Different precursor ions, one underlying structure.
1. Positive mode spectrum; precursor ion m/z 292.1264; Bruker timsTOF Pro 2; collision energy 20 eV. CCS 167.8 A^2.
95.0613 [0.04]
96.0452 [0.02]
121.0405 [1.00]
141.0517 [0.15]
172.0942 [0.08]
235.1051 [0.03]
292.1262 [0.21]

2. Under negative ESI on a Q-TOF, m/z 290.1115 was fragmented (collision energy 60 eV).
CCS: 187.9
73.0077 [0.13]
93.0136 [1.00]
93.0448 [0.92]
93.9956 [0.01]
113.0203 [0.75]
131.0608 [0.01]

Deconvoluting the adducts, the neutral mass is 291.1191 from 292.1264 as [M+H]+; 291.1188 from 290.1115 as [M-H]-.
{"formula": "C15H15F2N3O", "fragments": "from the [M-H]- precursor, 113.0203 C6H3F2-; 93.0448 C5H5N2-; 93.0136 C6H2F-; 73.0077 C6H-", "smiles": "CC(c1ccc(F)c(F)c1)N(C)C(=O)Nc1ccncc1"}
